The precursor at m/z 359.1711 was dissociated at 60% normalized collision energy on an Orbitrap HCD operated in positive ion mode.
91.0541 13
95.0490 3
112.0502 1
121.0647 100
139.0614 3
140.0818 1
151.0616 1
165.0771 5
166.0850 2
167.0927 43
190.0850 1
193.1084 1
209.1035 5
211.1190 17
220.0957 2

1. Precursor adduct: [M+H]+
2. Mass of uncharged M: 358.1641
3. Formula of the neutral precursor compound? C18H22N4O4
4. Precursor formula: C18H23N4O4+
5. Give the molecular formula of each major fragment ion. 211.1190 C9H15N4O2+, 167.0927 C7H11N4O+, 121.0647 C8H9O+
6. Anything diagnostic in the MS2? 91.0541 = benzyl/tropylium
7. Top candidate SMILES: C1COCCN1c1c(NC(=O)Cc2cccc(OC)c2)cnn(C)c1=O
